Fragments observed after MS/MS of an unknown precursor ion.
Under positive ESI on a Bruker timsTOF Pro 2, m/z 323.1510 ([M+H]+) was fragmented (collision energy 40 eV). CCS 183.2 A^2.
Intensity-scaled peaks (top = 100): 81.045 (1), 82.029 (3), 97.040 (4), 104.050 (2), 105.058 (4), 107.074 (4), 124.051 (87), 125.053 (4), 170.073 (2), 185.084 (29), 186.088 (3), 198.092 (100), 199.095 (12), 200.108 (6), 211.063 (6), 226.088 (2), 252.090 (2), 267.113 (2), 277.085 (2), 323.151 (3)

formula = C18H18N4O2
smiles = CN(C(=O)c1cnn(C)c1N)c1ccc(Oc2ccccc2)cc1
